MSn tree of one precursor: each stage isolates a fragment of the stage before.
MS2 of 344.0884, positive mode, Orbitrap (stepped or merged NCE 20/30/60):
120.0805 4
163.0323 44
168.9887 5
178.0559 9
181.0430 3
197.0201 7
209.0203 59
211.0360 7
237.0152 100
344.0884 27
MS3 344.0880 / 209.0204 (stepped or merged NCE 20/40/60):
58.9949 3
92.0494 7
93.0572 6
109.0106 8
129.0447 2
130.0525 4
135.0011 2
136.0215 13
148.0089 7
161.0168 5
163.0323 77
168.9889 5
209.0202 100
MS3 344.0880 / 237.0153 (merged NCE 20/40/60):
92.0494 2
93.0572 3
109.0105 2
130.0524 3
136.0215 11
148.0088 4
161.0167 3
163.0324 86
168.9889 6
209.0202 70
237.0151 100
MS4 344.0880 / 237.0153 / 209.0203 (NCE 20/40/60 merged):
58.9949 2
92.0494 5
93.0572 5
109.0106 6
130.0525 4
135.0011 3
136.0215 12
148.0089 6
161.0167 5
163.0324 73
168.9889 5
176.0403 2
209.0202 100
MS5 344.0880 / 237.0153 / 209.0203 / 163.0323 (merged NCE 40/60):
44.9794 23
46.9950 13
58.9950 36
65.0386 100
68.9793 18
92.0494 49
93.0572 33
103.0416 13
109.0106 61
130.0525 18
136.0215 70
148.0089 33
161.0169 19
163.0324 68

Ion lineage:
C17H18N3OS2+, minus C8H9NO gives C9H9N2S2+
C17H18N3OS2+, minus C7H9N gives C10H9N2OS2+, minus CO gives C9H9N2S2+, minus CH2S gives C8H7N2S+
{"adduct": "[M+H]+", "formula": "C17H17N3OS2", "smiles": "Cc1ccccc1NC(=O)CSc1ncnc2sc(C)c(C)c12"}
